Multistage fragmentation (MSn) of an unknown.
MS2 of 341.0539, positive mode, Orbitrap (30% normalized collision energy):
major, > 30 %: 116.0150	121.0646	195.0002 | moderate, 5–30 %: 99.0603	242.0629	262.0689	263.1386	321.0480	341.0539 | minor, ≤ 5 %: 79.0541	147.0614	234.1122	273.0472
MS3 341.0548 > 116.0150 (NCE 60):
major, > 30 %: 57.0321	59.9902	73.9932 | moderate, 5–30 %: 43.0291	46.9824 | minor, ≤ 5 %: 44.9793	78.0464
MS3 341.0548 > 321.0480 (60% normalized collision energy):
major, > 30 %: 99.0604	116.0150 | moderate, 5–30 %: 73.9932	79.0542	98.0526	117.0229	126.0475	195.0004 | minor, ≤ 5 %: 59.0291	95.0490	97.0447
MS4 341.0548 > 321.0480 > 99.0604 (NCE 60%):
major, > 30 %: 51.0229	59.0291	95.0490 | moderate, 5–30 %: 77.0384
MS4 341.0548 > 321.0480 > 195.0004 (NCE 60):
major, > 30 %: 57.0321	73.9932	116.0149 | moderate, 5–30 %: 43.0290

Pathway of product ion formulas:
C10H15F2N4O3S2+ -(FH)-> C10H14FN4O3S2+ -(C4H6N4O3S2)-> C6H8F+
C10H15F2N4O3S2+ -(FH)-> C10H14FN4O3S2+ -(C7H7FO)-> C3H7N4O2S2+
Identify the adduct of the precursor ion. [M+H]+
Formula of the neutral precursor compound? C10H14F2N4O3S2
SMILES: CS(=O)(=O)Nc1nnc(NC(=O)C2CCCC(F)(F)C2)s1
